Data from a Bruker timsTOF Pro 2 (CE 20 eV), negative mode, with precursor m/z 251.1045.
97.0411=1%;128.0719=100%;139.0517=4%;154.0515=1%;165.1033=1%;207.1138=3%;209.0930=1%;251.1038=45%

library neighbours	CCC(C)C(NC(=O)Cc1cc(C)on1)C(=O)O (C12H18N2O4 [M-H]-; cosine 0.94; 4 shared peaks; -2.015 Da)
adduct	[M-H]-
neutral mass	252.1110
formula	C12H16N2O4
smiles	O=C(Cc1cc(C)on1)NC1CCC(C(=O)O)C1
